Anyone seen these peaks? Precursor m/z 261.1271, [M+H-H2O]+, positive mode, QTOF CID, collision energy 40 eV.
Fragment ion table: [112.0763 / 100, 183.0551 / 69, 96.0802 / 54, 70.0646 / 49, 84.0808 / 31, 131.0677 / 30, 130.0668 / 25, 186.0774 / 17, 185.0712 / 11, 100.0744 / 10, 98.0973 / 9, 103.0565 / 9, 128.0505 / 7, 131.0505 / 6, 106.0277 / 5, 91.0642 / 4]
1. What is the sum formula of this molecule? C11H22N2O4S
2. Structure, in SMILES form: CC1CN(S(=O)(=O)NCC(O)C2CC2)CC(C)O1
